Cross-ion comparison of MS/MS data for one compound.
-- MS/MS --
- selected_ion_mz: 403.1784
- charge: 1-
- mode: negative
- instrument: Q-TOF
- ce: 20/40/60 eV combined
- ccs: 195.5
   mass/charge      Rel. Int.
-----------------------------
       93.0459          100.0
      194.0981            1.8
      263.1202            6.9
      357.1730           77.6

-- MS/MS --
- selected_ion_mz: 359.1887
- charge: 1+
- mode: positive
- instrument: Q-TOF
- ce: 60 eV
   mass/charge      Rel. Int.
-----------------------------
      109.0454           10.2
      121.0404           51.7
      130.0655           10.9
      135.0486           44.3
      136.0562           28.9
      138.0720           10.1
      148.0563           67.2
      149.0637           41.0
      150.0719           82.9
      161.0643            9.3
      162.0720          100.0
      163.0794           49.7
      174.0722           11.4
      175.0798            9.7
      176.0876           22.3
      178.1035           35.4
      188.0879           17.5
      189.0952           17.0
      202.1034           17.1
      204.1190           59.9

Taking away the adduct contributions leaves 358.1802 from 403.1784 as [M+HCOO]-; 358.1814 from 359.1887 as [M+H]+.
1. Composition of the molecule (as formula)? C19H23FN4O2
2. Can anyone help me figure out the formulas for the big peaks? from the [M+H]+ precursor, 204.1190 C13H15FN+, 163.0794 C10H10FN+, 162.0720 C10H9FN+, 150.0719 C9H9FN+, 148.0563 C9H7FN+
3. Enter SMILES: CC(NC(=O)Nc1cccnc1)c1cc(F)ccc1N1CCC(O)CC1
4. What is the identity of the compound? 1-{1-[5-fluoro-2-(4-hydroxypiperidin-1-yl)phenyl]ethyl}-3-(pyridin-3-yl)urea
